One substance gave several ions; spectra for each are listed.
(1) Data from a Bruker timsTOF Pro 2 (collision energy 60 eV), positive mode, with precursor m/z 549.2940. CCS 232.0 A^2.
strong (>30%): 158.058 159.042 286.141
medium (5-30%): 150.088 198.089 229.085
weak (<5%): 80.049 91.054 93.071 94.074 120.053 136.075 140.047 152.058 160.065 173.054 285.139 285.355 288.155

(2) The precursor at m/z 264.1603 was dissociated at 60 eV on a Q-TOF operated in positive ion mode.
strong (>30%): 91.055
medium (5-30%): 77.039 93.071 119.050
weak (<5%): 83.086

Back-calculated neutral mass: 263.1524 from 549.2940 as [2M+Na]+, 263.1530 from 264.1603 as [M+H]+.
1. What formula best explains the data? C15H21NO3
2. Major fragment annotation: from the [M+H]+ precursor, 119.050 C8H7O+, 93.071 C7H9+, 91.055 C7H7+, 77.039 C6H5+
3. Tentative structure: CC(C)(NC(=O)c1cccc(C)c1)C(C)(C)C(=O)O
